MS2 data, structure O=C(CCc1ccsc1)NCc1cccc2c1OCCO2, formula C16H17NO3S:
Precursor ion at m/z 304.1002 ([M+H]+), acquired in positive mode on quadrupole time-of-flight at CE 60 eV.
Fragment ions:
{"masses": [77.0398,91.0556,93.0345,93.0711,97.0116,103.0550,105.0345,107.0500,111.0271,121.0656,123.0453,131.0499,139.0221,149.0605], "heights": [100,46,6,18,37,37,65,10,13,15,17,9,24,88], "ann": ["C6H5+","C7H7+","C6H5O+","C7H9+","C5H5S+","C8H7+","C7H5O+","C7H7O+","C6H7S+","C8H9O+","C7H7O2+","C9H7O+","C7H7OS+","C9H9O2+"]}
CCS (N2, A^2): 164.6
